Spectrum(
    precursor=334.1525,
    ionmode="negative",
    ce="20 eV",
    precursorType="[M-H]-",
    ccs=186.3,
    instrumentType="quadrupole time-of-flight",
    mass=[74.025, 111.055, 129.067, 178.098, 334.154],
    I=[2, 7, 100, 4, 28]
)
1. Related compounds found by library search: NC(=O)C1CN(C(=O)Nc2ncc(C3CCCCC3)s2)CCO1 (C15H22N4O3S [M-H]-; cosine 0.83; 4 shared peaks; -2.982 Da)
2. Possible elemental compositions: C15H21N5O4 (+1.3 ppm), C10H21F4N5O3 (+5.1 ppm), C16H22FN5S (+5.3 ppm); 31 CHNOPSFCl formulas within 10 ppm
3. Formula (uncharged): C15H21N5O4
4. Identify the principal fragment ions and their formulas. 178.098 C9H12N3O-; 129.067 C5H9N2O2-; 111.055 C5H7N2O-
5. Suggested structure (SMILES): C1CN(c2ccc(NC(=O)N3CCOC(C(N)=O)C3)cn2)CCO1
